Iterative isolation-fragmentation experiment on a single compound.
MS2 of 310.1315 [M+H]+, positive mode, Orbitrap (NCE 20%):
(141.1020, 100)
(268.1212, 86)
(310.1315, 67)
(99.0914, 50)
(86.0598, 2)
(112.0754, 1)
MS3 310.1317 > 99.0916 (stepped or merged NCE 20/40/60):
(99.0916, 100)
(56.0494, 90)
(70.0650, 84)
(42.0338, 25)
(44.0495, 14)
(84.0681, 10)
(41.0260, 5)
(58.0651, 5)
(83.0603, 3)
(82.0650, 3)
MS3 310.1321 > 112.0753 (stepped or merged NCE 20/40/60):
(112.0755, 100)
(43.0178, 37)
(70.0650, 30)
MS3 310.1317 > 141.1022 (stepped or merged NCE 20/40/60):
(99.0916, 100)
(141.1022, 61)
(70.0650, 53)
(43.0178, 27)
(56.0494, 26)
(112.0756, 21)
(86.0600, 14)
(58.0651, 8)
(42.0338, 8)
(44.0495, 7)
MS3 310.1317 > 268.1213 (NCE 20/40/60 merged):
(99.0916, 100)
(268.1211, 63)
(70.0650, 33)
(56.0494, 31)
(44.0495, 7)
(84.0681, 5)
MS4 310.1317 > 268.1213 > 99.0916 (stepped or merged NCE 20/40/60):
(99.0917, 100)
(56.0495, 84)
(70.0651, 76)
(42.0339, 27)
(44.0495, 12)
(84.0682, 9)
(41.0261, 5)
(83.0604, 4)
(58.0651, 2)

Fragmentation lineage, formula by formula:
C15H21ClN3O2+ -(C10H10ClNO2)-> C5H11N2+
C15H21ClN3O2+ -(C9H11ClN2O)-> C6H10NO+
C15H21ClN3O2+ -(C8H8ClNO)-> C7H13N2O+
C15H21ClN3O2+ -(C2H2O)-> C13H19ClN3O+ -(C8H8ClNO)-> C5H11N2+
Q: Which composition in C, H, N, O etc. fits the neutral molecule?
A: C15H20ClN3O2
Q: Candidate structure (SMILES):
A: CC(=O)N1CCN(CC(=O)Nc2cc(Cl)ccc2C)CC1
